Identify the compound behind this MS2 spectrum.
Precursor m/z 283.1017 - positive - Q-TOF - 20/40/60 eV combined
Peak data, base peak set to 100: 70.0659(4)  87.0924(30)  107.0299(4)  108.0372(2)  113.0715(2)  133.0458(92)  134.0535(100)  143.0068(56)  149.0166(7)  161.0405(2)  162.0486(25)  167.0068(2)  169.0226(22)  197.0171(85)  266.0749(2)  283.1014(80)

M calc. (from [M+H]+): 283.1017 - 1.0073 = 282.0944 Da
Accurate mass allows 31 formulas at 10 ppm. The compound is C14H16ClFN2O (+3.2 ppm, 7 rings plus double bonds).
The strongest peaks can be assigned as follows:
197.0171 C10H7ClFO+, loss of C4H10N2
169.0226 C9H7ClF+, loss of C5H10N2O
143.0068 C7H5ClF+, loss of C7H12N2O
134.0535 C9H7F+, loss of C5H10ClN2O
133.0458 C9H6F+, loss of C5H11ClN2O
107.0299 C7H4F+, loss of C7H13ClN2O
87.0924 C4H11N2+, loss of C10H6ClFO
70.0659 C4H8N+, loss of C10H9ClFNO; pyrrolinium (proline/pyrrolidine immonium)
Bond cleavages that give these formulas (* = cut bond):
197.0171 *C(=O)C1CC1c1c(F)cccc1Cl
169.0226 *C1CC1c1c(F)cccc1Cl
143.0068 *C(*)c1c(F)cccc1Cl
134.0535 *c1cccc(F)c1C1CC1*
Conclusion: 1-[2-(2-chloro-6-fluorophenyl)cyclopropanecarbonyl]pyrrolidin-3-amine, C14H16ClFN2O, NC1CCN(C(=O)C2CC2c2c(F)cccc2Cl)C1.
